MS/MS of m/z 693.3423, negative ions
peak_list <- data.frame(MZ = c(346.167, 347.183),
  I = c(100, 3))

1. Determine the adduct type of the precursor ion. [2M-H]-
2. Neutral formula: C20H21N5O
3. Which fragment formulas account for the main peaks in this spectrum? 346.167 C20H20N5O-
4. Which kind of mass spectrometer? Bruker timsTOF Pro 2
5. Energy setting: 20 eV
6. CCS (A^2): 264.4
